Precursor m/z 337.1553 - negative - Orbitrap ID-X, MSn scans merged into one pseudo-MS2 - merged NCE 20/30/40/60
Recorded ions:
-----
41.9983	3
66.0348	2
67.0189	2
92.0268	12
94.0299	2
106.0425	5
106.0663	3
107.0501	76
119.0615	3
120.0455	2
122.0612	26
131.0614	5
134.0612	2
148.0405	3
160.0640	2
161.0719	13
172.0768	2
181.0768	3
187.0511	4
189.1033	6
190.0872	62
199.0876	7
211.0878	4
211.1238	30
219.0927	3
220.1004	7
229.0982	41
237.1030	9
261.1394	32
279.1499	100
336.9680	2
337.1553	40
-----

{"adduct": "[M-H]-", "formula": "C20H22N2O3", "smiles": "Cc1cccc(OCC(=O)Nc2cccc(NC(=O)C3CC3)c2C)c1"}
